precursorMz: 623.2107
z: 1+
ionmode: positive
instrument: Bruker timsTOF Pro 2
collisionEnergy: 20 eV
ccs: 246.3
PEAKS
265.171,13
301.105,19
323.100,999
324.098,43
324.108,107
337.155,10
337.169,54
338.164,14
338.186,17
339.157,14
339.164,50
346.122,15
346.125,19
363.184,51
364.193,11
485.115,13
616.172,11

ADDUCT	[2M+Na]+
FORMULA	C16H16N2O4
FRAGMENTS	323.100 C16H16N2NaO4+
